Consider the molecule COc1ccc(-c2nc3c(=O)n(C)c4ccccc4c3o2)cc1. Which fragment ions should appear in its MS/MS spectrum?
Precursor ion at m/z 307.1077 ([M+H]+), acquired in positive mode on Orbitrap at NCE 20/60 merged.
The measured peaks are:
dominant, > 30 %: 264.0898	307.1075 | intermediate, 5–30 %: 91.0542	123.0238	292.0853
